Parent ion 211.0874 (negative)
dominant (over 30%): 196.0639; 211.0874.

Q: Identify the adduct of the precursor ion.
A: [M-H]-
Q: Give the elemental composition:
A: C13H12N2O
Q: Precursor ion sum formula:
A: C13H11N2O-
Q: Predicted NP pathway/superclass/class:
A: Alkaloids; Tryptophan alkaloids
Q: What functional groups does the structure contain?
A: methoxy, benzene ring, pyridine, indole
Q: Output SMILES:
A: COc1ccc2c(c1)[nH]c1c(C)nccc12
Q: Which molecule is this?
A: Harmine
Q: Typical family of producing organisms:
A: Nitrariaceae
Q: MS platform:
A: Orbitrap ID-X
Q: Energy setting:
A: NCE 20%
